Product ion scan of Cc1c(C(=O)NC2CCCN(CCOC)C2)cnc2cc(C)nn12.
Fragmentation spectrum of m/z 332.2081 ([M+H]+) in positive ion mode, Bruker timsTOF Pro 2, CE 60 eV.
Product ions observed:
+++ (over 30%): 108.056,146.072,174.066
++ (5 to 30%): 78.034,105.045,119.061,133.040,147.056
Ion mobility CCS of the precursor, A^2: 191.4
